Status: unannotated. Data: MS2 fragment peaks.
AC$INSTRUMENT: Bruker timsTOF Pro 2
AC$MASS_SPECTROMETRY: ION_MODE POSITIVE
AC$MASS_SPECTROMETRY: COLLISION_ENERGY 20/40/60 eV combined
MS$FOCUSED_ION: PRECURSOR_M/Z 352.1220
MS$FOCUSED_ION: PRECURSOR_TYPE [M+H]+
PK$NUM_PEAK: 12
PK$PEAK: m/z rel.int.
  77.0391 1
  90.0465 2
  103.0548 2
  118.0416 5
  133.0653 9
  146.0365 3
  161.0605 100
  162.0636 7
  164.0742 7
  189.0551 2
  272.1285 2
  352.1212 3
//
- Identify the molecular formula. C17H21NO5S
- SMILES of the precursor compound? CCN(C(=O)Cc1coc2cc(OC)ccc12)C1CCS(=O)(=O)C1
